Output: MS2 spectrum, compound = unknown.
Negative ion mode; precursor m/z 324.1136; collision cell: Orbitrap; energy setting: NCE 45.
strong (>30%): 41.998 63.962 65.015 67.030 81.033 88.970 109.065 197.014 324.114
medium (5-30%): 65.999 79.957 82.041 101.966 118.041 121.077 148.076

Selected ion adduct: [M-H]-. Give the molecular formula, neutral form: C13H19N5O3S. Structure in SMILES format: CCn1nccc1NS(=O)(=O)c1cnn2c1OCC(C)(C)C2.
